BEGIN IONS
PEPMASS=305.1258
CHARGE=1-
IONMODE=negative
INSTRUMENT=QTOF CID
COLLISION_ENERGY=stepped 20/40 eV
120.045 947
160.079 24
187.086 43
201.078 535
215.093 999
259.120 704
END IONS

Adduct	[M+HCOO]-
Candidate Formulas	C13H16N4O2 (+1.0 ppm), C13H24OS2 (+2.8 ppm), C11H21N2O3P (-5.3 ppm), C7H18F2N4O4 (-7.7 ppm); 11 CHNOPSFCl formulas within 10 ppm
Formula	C13H16N4O2
Smiles	CC(O)Cn1cc(CNC(=O)c2ccccc2)nn1
